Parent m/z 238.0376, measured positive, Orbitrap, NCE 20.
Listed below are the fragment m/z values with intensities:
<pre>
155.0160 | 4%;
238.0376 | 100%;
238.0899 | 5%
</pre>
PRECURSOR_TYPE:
[M+H]+
Determine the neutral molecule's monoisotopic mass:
237.0305
Formula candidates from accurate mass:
C9H8N3O3P (0.0 ppm), C10H8ClN3O2 (-0.8 ppm), C8H4FN5O3 (+2.1 ppm), C5H9Cl2N7 (+2.8 ppm); 10 CHNOPSFCl formulas within 5 ppm
State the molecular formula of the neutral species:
C10H8ClN3O2
Looking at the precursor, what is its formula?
C10H9ClN3O2+
